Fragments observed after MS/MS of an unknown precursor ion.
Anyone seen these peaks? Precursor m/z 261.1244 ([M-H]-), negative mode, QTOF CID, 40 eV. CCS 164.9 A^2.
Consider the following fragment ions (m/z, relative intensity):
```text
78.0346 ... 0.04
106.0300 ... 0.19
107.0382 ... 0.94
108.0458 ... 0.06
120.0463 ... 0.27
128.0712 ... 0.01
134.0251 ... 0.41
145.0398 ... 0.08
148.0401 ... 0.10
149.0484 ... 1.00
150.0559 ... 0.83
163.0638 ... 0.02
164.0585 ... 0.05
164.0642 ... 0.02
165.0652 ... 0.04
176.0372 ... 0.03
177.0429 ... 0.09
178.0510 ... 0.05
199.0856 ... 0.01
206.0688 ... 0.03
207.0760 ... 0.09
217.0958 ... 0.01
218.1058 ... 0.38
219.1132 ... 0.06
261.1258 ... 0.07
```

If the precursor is [M-H]-, then M = 261.1244 + 1.0073 = 262.1317 Da.
Formula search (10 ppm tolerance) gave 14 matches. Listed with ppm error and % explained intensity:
C14H18N2O3 -0.3 ppm, 99%
C7H18N8OS -2.9 ppm, 93%
C9H19ClN6O +3.0 ppm, 87%
C7H15FN8O2 +5.6 ppm, 89%
C10H14N8O +10.0 ppm, 88%
A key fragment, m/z 199.0856, matches C12H11N2O- derived from C14H18N2O3 and has no counterpart in C7H18N8OS.
Most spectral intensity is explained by C14H18N2O3; it sits at -0.3 ppm with RDBE 7.
Fragment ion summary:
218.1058 C12H14N2O2-, loss of C2H3O
207.0760 C10H11N2O3-, loss of C4H6
150.0559 C8H8NO2-, loss of C6H9NO
149.0484 C8H7NO2-, loss of C6H10NO
148.0401 C8H6NO2-, loss of C6H11NO
134.0251 C7H4NO2-, loss of C7H13NO
120.0463 C7H6NO-, loss of C7H11NO2
107.0382 C6H5NO-, loss of C8H12NO2
106.0300 C6H4NO-, loss of C8H13NO2
Which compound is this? N-(cyclopropylmethyl)-5-acetamido-2-hydroxy-N-methylbenzamide, C14H18N2O3, SMILES CC(=O)Nc1ccc(O)c(C(=O)N(C)CC2CC2)c1.
